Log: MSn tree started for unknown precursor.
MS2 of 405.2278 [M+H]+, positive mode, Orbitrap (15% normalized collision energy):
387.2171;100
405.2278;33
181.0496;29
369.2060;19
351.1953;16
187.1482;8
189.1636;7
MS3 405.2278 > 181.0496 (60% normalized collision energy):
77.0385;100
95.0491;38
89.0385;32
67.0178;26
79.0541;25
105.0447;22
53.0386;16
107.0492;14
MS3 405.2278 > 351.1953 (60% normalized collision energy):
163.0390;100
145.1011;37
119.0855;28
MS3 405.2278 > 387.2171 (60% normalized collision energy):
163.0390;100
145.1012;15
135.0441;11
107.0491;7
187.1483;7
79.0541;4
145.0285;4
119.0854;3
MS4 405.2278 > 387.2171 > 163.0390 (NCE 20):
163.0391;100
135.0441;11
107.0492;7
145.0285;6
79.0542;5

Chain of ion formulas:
C23H33O6+ -(C14H24O2)-> C9H9O4+
C23H33O6+ -(H6O3)-> C23H27O3+
C23H33O6+ -(H2O)-> C23H31O5+ -(C14H24O2)-> C9H7O3+
Formula	C23H32O6
Smiles	CC1CCC2C(C)(C)C(O)C(O)CC2(C)C12Cc1c(O)cc(CO)c(C=O)c1O2
Name	Mer NF5003B
